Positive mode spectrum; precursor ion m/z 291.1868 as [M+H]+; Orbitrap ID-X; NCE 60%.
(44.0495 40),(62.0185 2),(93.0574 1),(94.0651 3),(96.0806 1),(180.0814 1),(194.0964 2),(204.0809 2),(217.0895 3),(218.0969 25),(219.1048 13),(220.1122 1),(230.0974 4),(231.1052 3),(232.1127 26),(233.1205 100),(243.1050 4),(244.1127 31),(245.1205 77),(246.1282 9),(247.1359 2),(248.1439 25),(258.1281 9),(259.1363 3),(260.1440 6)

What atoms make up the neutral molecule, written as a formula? C20H22N2. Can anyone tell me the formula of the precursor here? C20H23N2+. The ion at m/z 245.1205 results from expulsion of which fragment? C2H8N. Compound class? Organoheterocyclic compounds / Benzocycloheptapyridines. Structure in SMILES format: CN1CCC(=C2c3ccccc3CCc3cccnc32)CC1. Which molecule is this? Azatadine.
